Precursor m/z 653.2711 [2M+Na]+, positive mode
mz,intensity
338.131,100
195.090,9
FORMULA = C17H21N3OS
INSTRUMENT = Bruker timsTOF Pro 2
COLLISION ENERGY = 20/40/60 eV combined
CCS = 269.5
